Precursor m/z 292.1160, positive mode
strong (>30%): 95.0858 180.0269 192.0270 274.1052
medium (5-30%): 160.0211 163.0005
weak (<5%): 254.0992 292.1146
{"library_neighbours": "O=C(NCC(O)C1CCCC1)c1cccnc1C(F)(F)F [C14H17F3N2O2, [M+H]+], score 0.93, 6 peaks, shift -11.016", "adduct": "[M+H]+", "neutral_mass": "291.1082", "candidate_formulas": "C6H16F3N7OS (-0.7 ppm), C13H16F3NO3 (+1.7 ppm), C16H15F2NO2 (+5.6 ppm), C19H14FNO (+9.6 ppm), C10H20F3NO3S (-9.9 ppm); 31 CHNOPSFCl formulas within 10 ppm", "formula": "C13H16F3NO3", "smiles": "O=C(NCC1CCCCC1O)c1ccoc1C(F)(F)F", "name": "N-{[(1R,2S)-2-hydroxycyclohexyl]methyl}-2-(trifluoromethyl)furan-3-carboxamide", "instrument": "Bruker timsTOF Pro 2", "collision_energy": "20 eV", "ccs": "158.8"}
